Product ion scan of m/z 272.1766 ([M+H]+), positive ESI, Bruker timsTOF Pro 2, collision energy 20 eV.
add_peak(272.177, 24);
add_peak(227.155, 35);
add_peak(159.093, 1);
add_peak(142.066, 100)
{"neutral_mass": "271.1685", "formula": "C16H21N3O", "smiles": "CC(C)C(C)(NCc1ccc2ncccc2c1)C(N)=O", "name": "2,3-dimethyl-2-{[(quinolin-6-yl)methyl]amino}butanamide"}
